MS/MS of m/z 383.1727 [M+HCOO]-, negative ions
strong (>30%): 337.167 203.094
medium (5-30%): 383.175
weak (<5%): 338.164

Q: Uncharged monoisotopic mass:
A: 338.1743
Q: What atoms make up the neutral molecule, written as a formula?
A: C19H22N4O2
Q: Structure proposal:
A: Cc1cccc2nc(CNC(=O)NC(CO)Cc3ccccc3)cn12
Q: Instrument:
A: Bruker timsTOF Pro 2
Q: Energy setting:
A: 20 eV
Q: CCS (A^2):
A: 208.4
